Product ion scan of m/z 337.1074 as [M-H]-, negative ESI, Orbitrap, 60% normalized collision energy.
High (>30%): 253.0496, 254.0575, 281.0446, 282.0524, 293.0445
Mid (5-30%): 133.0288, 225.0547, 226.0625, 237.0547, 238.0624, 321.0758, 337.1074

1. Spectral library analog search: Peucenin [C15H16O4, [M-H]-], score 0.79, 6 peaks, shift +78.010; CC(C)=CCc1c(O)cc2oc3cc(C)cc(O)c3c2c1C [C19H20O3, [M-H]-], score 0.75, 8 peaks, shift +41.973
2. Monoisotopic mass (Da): 338.1154
3. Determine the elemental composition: C20H18O5
4. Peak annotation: 282.0524 C16H10O5-; 281.0446 C16H9O5-; 253.0496 C15H9O4-
5. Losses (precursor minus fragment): C4H8 (butene) to 281.0446
6. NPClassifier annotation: Shikimates and Phenylpropanoids > Isoflavonoids
7. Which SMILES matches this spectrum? CC(C)=CCc1c(O)cc2occ(-c3ccc(O)cc3)c(=O)c2c1O
8. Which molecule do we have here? Wighteone
9. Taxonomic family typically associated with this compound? Fabaceae
